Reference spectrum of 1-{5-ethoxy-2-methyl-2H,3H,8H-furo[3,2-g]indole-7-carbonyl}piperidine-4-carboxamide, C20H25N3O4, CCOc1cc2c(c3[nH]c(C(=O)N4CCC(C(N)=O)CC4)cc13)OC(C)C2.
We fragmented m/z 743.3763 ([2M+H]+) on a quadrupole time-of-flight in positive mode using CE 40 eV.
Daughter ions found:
strong (>30%): 155.0823 [C7H11N2O2+] 244.0971 [C14H14NO3+] 372.1922 [C20H26N3O4+]
medium (5-30%): 112.0761 [C6H10NO+]
weak (<5%): 127.0884 [C6H11N2O+] 129.1033 [C6H13N2O+]
Ion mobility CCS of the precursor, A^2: 267.0
